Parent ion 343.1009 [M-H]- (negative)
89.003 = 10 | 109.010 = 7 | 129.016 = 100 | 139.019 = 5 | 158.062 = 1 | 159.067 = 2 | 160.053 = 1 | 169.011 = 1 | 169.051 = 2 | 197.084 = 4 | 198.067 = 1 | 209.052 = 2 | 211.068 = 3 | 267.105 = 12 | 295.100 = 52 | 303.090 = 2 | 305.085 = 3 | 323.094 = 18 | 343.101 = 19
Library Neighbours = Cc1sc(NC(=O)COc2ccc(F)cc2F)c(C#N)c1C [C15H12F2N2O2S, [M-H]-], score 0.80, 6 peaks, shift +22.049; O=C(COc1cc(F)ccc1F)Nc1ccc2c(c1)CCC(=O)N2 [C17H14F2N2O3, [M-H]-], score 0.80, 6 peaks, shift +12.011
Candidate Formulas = C17H14F2N4O2 (-0.9 ppm), C14H23F3O2S2 (-2.8 ppm), C12H17F5N4S (-3.6 ppm); 85 CHNOPSFCl formulas within 10 ppm
Formula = C17H14F2N4O2
Fragments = 323.094 C17H12FN4O2-; 305.085 C17H10FN4O-; 295.100 C16H12FN4O-; 267.105 C15H12FN4-; 197.084 C11H9N4-; 129.016 C6H3F2O-; 109.010 C6H2FO-; 89.003 C6HO-
Smiles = Cn1cnnc1-c1ccccc1NC(=O)COc1ccc(F)cc1F
Name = 2-(2,4-difluorophenoxy)-N-[2-(4-methyl-4H-1,2,4-triazol-3-yl)phenyl]acetamide
Instrument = Bruker timsTOF Pro 2
Collision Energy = 20/40/60 eV combined
Ccs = 173.3
